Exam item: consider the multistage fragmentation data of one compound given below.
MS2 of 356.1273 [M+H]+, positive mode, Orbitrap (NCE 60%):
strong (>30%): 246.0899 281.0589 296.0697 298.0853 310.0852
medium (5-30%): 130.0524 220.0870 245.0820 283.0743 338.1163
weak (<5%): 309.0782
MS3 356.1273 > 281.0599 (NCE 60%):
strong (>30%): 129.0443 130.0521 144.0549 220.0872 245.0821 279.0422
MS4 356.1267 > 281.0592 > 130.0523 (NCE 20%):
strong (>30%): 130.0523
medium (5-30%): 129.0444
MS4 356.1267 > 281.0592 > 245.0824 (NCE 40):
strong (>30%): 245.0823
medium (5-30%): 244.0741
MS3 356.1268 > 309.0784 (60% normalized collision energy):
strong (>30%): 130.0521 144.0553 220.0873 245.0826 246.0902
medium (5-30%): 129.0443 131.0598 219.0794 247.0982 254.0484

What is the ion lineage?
C18H19ClN5O+ -(C3H9NO)-> C15H10ClN4+ -(ClH)-> C15H9N4+
Q: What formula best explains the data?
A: C18H18ClN5O
Q: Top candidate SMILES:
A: n1ccc(-c2ccnc(NCCCO)c2)nc1Nc1cccc(Cl)c1
